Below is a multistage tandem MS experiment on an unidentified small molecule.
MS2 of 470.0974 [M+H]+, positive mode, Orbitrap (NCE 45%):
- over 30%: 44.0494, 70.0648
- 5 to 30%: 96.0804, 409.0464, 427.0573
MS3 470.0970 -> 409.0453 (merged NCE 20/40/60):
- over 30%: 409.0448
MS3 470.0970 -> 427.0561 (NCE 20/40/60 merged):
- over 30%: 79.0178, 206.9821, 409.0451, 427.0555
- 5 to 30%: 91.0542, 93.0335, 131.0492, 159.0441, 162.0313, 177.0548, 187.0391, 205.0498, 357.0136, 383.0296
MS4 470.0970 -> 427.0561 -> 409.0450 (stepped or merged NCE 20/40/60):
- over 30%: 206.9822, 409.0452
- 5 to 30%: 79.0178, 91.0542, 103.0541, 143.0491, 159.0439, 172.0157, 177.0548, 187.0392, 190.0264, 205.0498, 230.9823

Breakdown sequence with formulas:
C22H20ClF3NO5+ -(C2H7NO)-> C20H13ClF3O4+
C22H20ClF3NO5+ -(C2H5N)-> C20H15ClF3O5+ -(H2O)-> C20H13ClF3O4+
{"formula": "C22H19ClF3NO5", "class": "Phenylpropanoids and polyketides > Flavonoids > Flavones", "smiles": "o1c(-c2ccc(C(F)(F)F)cc2Cl)cc(=O)c2c(O)cc(O)c(C3CCN(C)C3CO)c12", "name": "Voruciclib"}
